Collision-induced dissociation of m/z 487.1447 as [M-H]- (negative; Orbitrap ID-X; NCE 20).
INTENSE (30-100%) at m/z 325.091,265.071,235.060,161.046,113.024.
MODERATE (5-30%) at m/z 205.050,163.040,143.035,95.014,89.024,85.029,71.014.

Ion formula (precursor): C21H27O13-
Peak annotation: 265.071 C13H13O6-, 235.060 C12H11O5-, 113.024 C5H5O3-
What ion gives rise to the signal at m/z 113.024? C5H5O3-
What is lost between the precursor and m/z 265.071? C8H14O7
Q: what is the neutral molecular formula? C21H28O13
What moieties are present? ester; phenol; alcohol; glycoside; benzene ring
Structure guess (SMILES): O=C(C=Cc1ccc(O)cc1)OCC1OC(O)C(OC2OC(CO)C(O)C(O)C2O)C(O)C1O
